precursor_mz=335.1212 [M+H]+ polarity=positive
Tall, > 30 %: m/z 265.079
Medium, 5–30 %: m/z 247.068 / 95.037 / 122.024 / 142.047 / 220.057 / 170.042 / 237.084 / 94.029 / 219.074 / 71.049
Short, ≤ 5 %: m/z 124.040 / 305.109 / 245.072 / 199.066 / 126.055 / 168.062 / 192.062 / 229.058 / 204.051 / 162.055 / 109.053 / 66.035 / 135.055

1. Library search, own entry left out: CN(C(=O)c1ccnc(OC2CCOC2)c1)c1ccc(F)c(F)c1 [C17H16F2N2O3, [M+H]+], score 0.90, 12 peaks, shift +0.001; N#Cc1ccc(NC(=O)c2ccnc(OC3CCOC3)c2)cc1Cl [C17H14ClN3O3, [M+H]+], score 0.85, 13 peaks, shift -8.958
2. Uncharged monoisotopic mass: 334.1129
3. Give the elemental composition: C17H16F2N2O3
4. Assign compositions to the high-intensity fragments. 265.079 C13H11F2N2O2+, 247.068 C13H9F2N2O+, 237.084 C12H11F2N2O+, 170.042 C8H6F2NO+, 142.047 C7H6F2N+, 122.024 C6H4NO2+, 95.037 C5H5NO+, 94.029 C5H4NO+
5. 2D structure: CN(C(=O)c1ccnc(OC2CCOC2)c1)c1cc(F)ccc1F
6. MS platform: Bruker timsTOF Pro 2
7. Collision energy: 40 eV
8. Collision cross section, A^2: 173.7
